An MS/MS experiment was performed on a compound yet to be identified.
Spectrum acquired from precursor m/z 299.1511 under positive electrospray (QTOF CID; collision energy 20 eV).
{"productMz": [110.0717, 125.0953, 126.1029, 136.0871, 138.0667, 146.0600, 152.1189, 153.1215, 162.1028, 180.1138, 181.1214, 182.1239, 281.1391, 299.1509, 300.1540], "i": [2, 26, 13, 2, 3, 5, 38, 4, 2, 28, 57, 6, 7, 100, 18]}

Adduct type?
[M+H]+
Monoisotopic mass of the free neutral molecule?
298.1430
Composition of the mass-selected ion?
C16H19N4O2+
Main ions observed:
281.1391 C16H17N4O+, 180.1138 C9H14N3O+, 152.1189 C8H14N3+, 146.0600 C9H8NO+, 126.1029 C6H12N3+
Any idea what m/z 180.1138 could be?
C9H14N3O+
Which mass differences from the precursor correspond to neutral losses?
H2O (water) to 281.1391
Which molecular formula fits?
C16H18N4O2
Degrees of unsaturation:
10
Functional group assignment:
amide; nitrile; benzene ring; pyrazole
Q: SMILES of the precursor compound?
CC(Oc1ccc(C#N)cc1)C(=O)Nc1cc(C(C)C)n[nH]1
